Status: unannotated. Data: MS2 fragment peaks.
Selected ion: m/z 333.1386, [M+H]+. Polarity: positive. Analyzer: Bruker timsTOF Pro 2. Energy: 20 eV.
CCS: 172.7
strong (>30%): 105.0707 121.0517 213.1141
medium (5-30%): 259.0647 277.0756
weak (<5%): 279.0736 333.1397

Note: [M+H]+ assumed; M = 333.1386 - 1.0073 = 332.1313 Da.
Tolerance 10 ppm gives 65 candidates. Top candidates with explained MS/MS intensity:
C14H14F2N8 +1.1 ppm, 99%
C16H20N4O2S +1.9 ppm, 99%
C11H21ClN8S +4.5 ppm, 99%
C13H18F2N4O4 +5.2 ppm, 99%
C18H21ClN2O2 +6.5 ppm, 99%
C16H20N4O2S and C14H14F2N8 tie on the fragments. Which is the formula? C16H20N4O2S (+1.9 ppm, RDBE 9).
Interpretation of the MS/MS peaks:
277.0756 C12H13N4O2S+, loss of butene (C4H8)
259.0647 C12H11N4OS+, loss of C4H10O
105.0707 C8H9+, loss of C8H12N4O2S
Parts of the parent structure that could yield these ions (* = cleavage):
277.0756 *n1cc(C#N)c(NS(=O)(=O)Cc2cccc(C)c2)n1
105.0707 *Cc1cccc(C)c1
Final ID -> Cc1cccc(CS(=O)(=O)Nc2nn(C(C)(C)C)cc2C#N)c1 | C16H20N4O2S
